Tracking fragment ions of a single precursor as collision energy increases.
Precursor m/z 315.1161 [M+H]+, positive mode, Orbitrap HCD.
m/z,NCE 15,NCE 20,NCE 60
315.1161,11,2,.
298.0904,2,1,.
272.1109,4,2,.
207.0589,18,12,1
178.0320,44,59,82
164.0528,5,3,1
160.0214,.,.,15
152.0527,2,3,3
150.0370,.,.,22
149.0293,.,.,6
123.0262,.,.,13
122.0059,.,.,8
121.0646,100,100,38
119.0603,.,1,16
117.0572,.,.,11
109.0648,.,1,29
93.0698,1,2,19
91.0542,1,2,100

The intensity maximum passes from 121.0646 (C8H9O+) at low energy to 91.0542 (C7H7+) at high energy.
- From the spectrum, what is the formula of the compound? C17H18N2O2S
- Assigned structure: CCn1c(C(=O)NCc2ccccc2OC)cc2sccc21
- Molecule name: 4-ETHYL-N-[(2-METHOXYPHENYL)METHYL]-4H-THIENO[3,2-B]PYRROLE-5-CARBOXAMIDE
